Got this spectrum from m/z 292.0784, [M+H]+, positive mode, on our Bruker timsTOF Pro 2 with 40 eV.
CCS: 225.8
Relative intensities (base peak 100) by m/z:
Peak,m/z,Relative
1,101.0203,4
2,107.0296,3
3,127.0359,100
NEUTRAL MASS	291.0707
CANDIDATE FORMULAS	C15H11F2NO3 (+1.5 ppm), C13H13F4NS (+2.2 ppm), C11H18NO4PS (+5.9 ppm), C10H20ClF2NS2 (+6.0 ppm), C8H14FN7S2 (-8.6 ppm); 48 CHNOPSFCl formulas within 10 ppm
FORMULA	C15H11F2NO3
FRAGMENTS	127.0359 C7H5F2+
SMILES	O=C1COc2cccc(OCc3ccc(F)c(F)c3)c2N1
